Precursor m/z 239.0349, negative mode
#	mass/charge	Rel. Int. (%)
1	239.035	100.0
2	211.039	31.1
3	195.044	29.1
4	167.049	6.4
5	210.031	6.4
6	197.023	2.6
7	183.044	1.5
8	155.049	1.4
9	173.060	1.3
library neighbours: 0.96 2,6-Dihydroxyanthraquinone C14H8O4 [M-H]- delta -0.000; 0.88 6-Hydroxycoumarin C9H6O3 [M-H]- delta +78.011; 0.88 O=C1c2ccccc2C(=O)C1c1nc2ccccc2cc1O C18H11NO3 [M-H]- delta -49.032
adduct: [M-H]-
candidate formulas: C14H8O4 (-0.3 ppm), C6H12N2O6S (+2.4 ppm), C8H14Cl2N2O2 (-4.4 ppm); 10 CHNOPSFCl formulas within 5 ppm
formula: C14H8O4
precursor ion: C14H7O4-
fragments: 211.039 C13H7O3-, 210.031 C13H6O3-, 195.044 C13H7O2-, 167.049 C12H7O-
neutral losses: CO (carbon monoxide) to 211.039
class: Benzenoids / Anthracenes
smiles: c1(O)cc(O)c2c(c1)C(=O)c1ccccc1C2=O
name: Xanthopurpurin
instrument: Orbitrap ID-X
collision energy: stepped or merged NCE 20/60
